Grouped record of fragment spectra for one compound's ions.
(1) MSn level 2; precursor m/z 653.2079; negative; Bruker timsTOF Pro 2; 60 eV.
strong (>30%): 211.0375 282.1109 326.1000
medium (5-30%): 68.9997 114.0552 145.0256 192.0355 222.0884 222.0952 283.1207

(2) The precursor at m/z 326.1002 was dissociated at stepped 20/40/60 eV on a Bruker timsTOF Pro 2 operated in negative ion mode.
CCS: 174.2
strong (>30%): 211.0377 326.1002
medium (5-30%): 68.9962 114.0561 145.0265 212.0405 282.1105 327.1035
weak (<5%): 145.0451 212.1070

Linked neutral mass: 327.1076 from 653.2079 as [2M-H]-; 327.1075 from 326.1002 as [M-H]-
What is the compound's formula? C16H16F3NO3. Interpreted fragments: from the [2M-H]- precursor, 282.1109 C15H15F3NO-; 211.0375 C11H6F3O-; 114.0552 C5H8NO2-. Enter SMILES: O=C(O)C1CCCN1C(=O)C1CC1c1ccccc1C(F)(F)F.
